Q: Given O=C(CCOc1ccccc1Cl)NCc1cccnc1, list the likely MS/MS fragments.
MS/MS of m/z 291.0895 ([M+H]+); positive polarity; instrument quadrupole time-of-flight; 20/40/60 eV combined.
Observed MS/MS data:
(65.0388,2) "C5H5+";(79.0421,5) "C5H5N+";(80.0499,16) "C5H6N+";(92.0502,36) "C6H6N+";(93.0580,61) "C6H7N+";(106.0660,6);(107.0613,84) "C6H7N2+";(109.0768,24) "C6H9N2+";(111.0011,2) "C6H4Cl+";(113.0162,2) "C6H6Cl+";(135.0563,11);(141.0104,5) "C7H6ClO+";(145.0758,2) "C9H9N2+";(163.0874,10) "C9H11N2O+";(291.0902,100) "C15H16ClN2O2+"
CCS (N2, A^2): 162.2
